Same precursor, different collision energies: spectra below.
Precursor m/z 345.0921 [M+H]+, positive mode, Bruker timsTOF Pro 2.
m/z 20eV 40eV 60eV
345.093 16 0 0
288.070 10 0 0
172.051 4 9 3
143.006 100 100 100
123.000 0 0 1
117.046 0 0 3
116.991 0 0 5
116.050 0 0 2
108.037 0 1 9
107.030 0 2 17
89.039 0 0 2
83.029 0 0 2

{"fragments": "143.006 C7H5ClF+, 107.030 C7H4F+", "formula": "C17H14ClFN4O", "smiles": "CN(Cc1c(F)cccc1Cl)C(=O)c1cnn(-c2ccccc2)n1"}
